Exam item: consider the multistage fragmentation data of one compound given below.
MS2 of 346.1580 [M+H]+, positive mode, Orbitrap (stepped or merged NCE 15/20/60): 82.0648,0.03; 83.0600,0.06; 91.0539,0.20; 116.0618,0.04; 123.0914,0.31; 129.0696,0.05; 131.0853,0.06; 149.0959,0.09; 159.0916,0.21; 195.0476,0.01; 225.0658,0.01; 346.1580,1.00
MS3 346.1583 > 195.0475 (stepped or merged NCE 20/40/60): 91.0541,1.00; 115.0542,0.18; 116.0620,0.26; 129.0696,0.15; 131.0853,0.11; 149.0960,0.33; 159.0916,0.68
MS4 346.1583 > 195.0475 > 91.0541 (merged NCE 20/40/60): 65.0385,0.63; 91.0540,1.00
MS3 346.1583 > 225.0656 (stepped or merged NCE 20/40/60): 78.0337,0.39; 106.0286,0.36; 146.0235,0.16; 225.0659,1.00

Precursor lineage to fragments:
C18H24N3O2S+ -(C8H13N3)-> C10H11O2S+ -(C3H4O2S)-> C7H7+
Formula	C18H23N3O2S
Smiles	Cc1nccn1CC1CN(S(=O)(=O)c2ccc3c(c2)CCCC3)C1
